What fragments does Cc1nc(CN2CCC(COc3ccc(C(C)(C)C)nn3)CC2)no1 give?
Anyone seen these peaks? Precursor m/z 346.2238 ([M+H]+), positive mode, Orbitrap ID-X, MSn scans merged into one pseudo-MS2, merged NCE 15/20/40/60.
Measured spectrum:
M/Z,Rel. Int. %,assignment
41.0386,3,C3H5+
43.0179,3,C2H3O+
55.0542,2,C4H7+
56.0131,4,
69.0698,5,C5H9+
82.0651,8,C5H8N+
98.0964,2,C6H12N+
110.0964,12,C7H12N+
152.1182,2,C8H14N3+
153.1022,6,C8H13N2O+
194.1288,100,C10H16N3O+
